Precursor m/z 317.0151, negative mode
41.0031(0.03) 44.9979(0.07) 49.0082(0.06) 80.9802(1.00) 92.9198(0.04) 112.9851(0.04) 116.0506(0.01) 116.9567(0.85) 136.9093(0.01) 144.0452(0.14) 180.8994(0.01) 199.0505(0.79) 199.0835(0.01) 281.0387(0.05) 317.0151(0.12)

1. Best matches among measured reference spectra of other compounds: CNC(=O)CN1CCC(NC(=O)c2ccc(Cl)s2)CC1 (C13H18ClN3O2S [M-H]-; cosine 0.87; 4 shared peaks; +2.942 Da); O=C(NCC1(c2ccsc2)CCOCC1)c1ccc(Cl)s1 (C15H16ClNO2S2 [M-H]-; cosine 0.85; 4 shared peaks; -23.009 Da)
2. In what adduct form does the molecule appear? [M-H]-
3. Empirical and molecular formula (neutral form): C15H11ClN2O2S
4. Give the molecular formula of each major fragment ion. 281.0387 C15H9N2O2S-, 199.0505 C11H7N2O2-, 144.0452 C9H6NO-, 116.9567 C4H2ClS-, 80.9802 C4HS-, 49.0082 C4H-
5. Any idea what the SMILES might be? N(Cc1ccnc(-c2ccco2)c1)C(=O)c1ccc(Cl)s1
6. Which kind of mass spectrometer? Orbitrap ID-X, MSn scans merged into one pseudo-MS2
7. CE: NCE 20/30/40/60 merged
